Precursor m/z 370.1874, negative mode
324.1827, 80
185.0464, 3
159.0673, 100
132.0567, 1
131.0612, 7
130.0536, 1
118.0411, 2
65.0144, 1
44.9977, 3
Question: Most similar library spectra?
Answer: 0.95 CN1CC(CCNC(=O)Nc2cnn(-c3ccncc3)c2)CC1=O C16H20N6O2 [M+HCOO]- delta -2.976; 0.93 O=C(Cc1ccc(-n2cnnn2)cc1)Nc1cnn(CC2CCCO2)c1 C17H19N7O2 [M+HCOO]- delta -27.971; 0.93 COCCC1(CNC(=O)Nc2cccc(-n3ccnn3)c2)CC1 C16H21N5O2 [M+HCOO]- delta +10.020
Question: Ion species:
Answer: [M+HCOO]-
Question: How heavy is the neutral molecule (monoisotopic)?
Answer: 325.1903
Question: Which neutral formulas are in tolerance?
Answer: C10H27N7O3S (-1.3 ppm), C14H28FNO6 (-2.7 ppm), C18H23N5O (-3.3 ppm), C12H28ClN5O3 (+3.5 ppm), C10H25ClFN9 (-4.2 ppm); 10 CHNOPSFCl formulas within 5 ppm
Question: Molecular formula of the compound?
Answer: C18H23N5O
Question: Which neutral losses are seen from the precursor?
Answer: CH2O2 (formic acid from the adduct) to 324.1827
Question: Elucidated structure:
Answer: O=C(CC1CNC2CCCCC12)Nc1cncc(-c2ccn[nH]2)c1
Question: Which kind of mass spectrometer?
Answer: Orbitrap ID-X, MSn scans merged into one pseudo-MS2
Question: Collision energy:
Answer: merged NCE 15/20/40/60
